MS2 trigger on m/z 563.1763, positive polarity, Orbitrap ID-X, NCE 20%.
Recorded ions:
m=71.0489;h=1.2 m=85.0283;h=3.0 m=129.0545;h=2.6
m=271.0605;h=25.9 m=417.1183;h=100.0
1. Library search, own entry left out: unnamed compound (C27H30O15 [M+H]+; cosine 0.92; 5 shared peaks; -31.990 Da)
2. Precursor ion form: [M+H]+
3. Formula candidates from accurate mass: C31H31ClN2O4S (-0.5 ppm), C27H30O13 (+0.7 ppm), C21H36Cl2N2O11 (-1.1 ppm), C21H26ClF3N8O5 (+4.2 ppm), C23H35ClF4N2O3S2 (-4.2 ppm); 346 CHNOPSFCl formulas within 5 ppm
4. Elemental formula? C27H30O13
5. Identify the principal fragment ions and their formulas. 417.1183 C21H21O9+, 271.0605 C15H11O5+, 85.0283 C4H5O2+
6. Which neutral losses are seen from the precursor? C6H10O4 (an anhydro-deoxyhexose) to 417.1183
7. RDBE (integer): 13
8. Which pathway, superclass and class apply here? Shikimates and Phenylpropanoids; Isoflavonoids; Isoflavones
9. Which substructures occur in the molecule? phenol; alcohol; glycoside; benzene ring
10. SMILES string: CC1OC(Oc2ccc(-c3coc4cc(OC5OC(C)C(O)C(O)C5O)cc(O)c4c3=O)cc2)C(O)C(O)C1O
11. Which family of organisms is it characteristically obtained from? Streptomycetaceae
